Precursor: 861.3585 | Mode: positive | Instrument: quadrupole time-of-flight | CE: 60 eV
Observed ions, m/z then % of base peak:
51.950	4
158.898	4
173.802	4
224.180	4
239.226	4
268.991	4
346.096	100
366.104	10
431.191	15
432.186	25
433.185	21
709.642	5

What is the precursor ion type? [2M+H]+. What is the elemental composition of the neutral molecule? C22H27ClN4O3. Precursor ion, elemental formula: C44H55Cl2N8O6+. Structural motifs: amide, benzene ring, pyridine, piperidine, aryl chloride. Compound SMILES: C(=O)(c1cnc(NCc2cccc(OCC(=O)N(C)C)c2)c(Cl)c1)N1CCCCC1.
